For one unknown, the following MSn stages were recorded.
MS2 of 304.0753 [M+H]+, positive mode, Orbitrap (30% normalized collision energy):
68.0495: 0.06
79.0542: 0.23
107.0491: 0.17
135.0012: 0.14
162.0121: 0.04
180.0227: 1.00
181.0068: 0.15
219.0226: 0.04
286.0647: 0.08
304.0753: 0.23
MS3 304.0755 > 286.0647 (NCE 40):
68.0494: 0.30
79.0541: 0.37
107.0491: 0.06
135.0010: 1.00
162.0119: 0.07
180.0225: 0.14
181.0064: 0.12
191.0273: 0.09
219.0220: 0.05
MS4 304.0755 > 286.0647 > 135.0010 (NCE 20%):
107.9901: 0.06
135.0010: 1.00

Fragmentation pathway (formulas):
C14H14N3O3S+ -(H2O)-> C14H12N3O2S+ -(C8H9NO2)-> C6H3N2S+
What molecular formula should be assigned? C14H13N3O3S. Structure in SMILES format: c1cc2ncnc(C(=O)N3C4CCC3C(C(=O)O)C4)c2s1.
